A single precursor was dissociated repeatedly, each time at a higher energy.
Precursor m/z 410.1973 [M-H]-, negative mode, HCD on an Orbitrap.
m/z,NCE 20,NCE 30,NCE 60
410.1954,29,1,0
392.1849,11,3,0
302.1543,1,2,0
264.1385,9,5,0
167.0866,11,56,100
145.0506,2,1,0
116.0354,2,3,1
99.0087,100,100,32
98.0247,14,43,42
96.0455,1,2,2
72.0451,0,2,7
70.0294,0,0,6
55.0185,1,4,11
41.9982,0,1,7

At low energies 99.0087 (C4H3O3-) dominates the spectrum; 167.0866 (C13H11-) does so at high energies.
Annotate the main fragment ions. 392.1849 C24H26NO4-; 167.0866 C13H11-; 99.0087 C4H3O3-; 98.0247 C4H4NO2-; 55.0185 C3H3O-. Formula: C24H29NO5. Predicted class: Benzenoids > Benzene and substituted derivatives > Biphenyls and derivatives. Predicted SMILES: O=C(O)CCC(=O)NC(Cc1ccc(-c2ccccc2)cc1)CC(C)C(=O)OCC. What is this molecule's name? Sacubitril.
